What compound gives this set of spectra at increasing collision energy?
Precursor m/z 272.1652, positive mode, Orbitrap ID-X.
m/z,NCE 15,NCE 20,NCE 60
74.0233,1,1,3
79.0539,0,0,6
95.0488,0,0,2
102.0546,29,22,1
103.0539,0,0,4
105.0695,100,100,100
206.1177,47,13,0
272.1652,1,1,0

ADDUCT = [M+H]+
FRAGMENTS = 206.1177 C12H16NO2+; 105.0695 C8H9+; 102.0546 C4H8NO2+
FORMULA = C17H21NO2
SMILES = CCOC(=O)C1C2C=CC(C2)N1C(C)c1ccccc1
